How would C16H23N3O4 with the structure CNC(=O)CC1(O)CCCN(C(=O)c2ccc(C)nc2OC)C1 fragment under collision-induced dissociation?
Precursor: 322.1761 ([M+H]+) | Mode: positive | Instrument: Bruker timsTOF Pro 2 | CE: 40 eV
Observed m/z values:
Large (above 30% of base peak): 150.056 [C8H8NO2+]
Medium (5-30%): 92.050 [C6H6N+]; 96.081 [C6H10N+]; 120.045 [C7H6NO+]
Small (below 5%): 94.065 [C6H8N+]
CCS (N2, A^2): 174.4
